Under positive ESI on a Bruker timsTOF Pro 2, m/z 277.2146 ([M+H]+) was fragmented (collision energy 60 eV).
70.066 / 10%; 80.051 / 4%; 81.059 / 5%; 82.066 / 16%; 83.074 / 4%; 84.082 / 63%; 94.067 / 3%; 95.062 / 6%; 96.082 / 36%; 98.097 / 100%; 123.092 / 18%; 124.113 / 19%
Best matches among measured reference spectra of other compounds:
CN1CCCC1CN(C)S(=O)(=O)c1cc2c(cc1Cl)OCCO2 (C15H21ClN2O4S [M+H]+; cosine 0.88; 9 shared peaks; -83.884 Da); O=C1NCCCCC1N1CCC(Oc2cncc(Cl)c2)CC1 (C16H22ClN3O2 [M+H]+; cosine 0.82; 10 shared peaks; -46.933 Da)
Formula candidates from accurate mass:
C11H25FN6O (-0.2 ppm), C13H29ClN4 (-2.7 ppm), C16H27F3 (+3.0 ppm), C14H24N6 (+3.9 ppm), C18H28O2 (-5.8 ppm); 8 CHNOPSFCl formulas within 10 ppm
Give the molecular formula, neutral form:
C14H24N6
Identify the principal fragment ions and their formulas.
124.113 C8H14N+, 123.092 C7H11N2+, 98.097 C6H12N+, 96.082 C6H10N+, 95.062 C5H7N2+, 84.082 C5H10N+, 82.066 C5H8N+, 70.066 C4H8N+
Groups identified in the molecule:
tertiary amine; piperidine; pyrrolidine
Give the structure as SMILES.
C1CC(N2CCCC2)CN(Cc2nnnn2C2CC2)C1
